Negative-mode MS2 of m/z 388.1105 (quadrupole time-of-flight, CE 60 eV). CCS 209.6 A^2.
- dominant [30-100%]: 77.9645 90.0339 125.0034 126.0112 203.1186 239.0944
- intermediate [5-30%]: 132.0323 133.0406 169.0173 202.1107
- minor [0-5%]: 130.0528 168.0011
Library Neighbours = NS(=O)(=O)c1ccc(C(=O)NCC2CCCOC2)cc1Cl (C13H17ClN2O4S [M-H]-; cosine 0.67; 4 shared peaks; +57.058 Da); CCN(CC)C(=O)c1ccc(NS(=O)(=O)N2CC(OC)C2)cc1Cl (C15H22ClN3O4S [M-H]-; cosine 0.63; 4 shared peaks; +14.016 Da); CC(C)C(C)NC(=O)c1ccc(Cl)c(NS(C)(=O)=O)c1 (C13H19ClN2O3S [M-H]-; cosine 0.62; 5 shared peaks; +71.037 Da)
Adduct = [M-H]-
Candidate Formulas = C16H24ClN3O4S (+0.4 ppm), C17H25ClNO5P (+4.9 ppm), C20H15F4N3O (+6.8 ppm), C19H20ClN3O4 (+9.1 ppm); 136 CHNOPSFCl formulas within 10 ppm
Formula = C16H24ClN3O4S
Fragments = 239.0944 C12H16ClN2O-; 203.1186 C12H15N2O-; 169.0173 C7H6ClN2O-; 133.0406 C7H5N2O-; 126.0112 C6H5ClN-; 90.0339 C6H4N-; 77.9645 NO2S-
Smiles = CCC(C)(C)NC(=O)c1ccc(NS(=O)(=O)N2CC(OC)C2)cc1Cl
